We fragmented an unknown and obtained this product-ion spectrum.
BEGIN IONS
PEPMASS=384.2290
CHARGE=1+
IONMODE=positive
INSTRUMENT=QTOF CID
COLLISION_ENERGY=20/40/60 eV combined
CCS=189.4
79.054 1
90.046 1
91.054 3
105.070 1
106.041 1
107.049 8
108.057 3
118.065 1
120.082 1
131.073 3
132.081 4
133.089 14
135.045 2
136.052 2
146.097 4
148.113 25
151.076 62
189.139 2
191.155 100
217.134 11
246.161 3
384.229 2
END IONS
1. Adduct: [M+H]+
2. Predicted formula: C22H29N3O3
3. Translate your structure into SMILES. COc1cc(CNC(=O)N2CCN(c3cccc(C)c3C)CC2)ccc1OC
4. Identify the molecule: N-[(3,4-dimethoxyphenyl)methyl]-4-(2,3-dimethylphenyl)piperazine-1-carboxamide
